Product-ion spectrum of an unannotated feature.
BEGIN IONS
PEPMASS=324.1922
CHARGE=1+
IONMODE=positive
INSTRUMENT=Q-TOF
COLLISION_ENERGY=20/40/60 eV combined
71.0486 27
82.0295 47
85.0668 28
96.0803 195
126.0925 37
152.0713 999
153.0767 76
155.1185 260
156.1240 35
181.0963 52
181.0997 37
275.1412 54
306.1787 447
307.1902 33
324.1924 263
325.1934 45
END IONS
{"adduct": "[M+H]+", "formula": "C16H25N3O4", "groups": "amide, alcohol, piperidine", "smiles": "CNC(=O)CC1(O)CCCN(C(=O)c2c(C)noc2C(C)C)C1", "name": "2-{3-hydroxy-1-[3-methyl-5-(propan-2-yl)-1,2-oxazole-4-carbonyl]piperidin-3-yl}-N-methylacetamide"}
